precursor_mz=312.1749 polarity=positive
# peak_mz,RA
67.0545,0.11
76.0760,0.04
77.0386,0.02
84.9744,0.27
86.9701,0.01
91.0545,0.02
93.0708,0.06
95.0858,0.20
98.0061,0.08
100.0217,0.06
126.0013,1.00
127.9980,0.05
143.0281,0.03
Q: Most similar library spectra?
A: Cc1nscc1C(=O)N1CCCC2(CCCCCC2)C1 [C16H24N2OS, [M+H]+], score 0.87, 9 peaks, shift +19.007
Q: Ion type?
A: [M+H]+
Q: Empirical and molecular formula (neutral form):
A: C15H25N3O2S
Q: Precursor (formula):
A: C15H26N3O2S+
Q: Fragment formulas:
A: 126.0013 C5H4NOS+, 98.0061 C4H4NS+, 95.0858 C7H11+, 93.0708 C7H9+, 67.0545 C5H7+
Q: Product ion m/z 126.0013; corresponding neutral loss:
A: C10H22N2O
Q: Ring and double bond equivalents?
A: 5
Q: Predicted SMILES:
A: Cc1nscc1C(=O)NCC1(N(C)CCO)CCCCC1
Q: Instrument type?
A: Bruker timsTOF Pro 2
Q: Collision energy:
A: 60 eV
Q: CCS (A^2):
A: 174.2
